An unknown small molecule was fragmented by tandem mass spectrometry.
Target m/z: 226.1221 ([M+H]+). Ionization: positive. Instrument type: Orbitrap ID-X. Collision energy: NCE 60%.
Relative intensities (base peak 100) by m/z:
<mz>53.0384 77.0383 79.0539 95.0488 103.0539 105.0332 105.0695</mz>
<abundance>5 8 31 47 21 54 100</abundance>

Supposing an [M+H]+ ion, M works out to 226.1221 - 1.0073 = 225.1148 Da.
Within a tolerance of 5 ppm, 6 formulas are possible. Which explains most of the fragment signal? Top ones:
C5H13F2N7O -0.6 ppm, 100%
C15H15NO -2.4 ppm, 100%
C10H15F4N +3.4 ppm, 2%
C7H17ClFN5 -3.7 ppm, 66%
C8H12FN7 +4.5 ppm, 62%
Tie-break: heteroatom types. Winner C15H15NO (-2.4 ppm, RDBE 9); runner-up C5H13F2N7O needs more element kinds.
Diagnostic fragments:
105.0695 C8H9+, loss of C7H7NO
105.0332 C7H5O+, loss of C8H11N; benzoyl
103.0539 C8H7+, loss of C7H9NO
79.0539 C6H7+, loss of C9H9NO
77.0383 C6H5+, loss of C9H11NO; phenyl
Matched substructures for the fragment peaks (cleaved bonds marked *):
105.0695 *CCc1ccccc1
105.0332 *C(=O)c1ccccc1
103.0539 *CCc1ccccc1
The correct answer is N-phenethylbenzamide, C15H15NO, SMILES O=C(NCCc1ccccc1)c1ccccc1.
